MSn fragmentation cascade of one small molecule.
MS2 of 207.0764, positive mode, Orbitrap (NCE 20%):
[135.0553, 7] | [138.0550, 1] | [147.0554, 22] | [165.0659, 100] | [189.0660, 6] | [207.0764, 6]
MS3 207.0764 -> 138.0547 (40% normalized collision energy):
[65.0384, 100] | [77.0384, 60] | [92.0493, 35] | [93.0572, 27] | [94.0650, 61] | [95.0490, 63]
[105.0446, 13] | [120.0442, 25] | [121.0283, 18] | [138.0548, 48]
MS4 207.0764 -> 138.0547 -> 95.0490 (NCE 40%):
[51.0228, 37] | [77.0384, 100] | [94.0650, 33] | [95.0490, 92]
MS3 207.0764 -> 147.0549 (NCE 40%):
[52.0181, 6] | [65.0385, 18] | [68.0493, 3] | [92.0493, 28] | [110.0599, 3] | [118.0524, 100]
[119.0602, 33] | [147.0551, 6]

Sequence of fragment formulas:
C10H11N2O3+ -(C3H3NO)-> C7H8NO2+ -(CHNO)-> C6H7O+
C10H11N2O3+ -(C2H4O2)-> C8H7N2O+
- The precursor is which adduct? [M+H]+
- Which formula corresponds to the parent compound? C10H10N2O3
- Enter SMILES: O=C1CCNc2ccc(C(=O)O)cc2N1
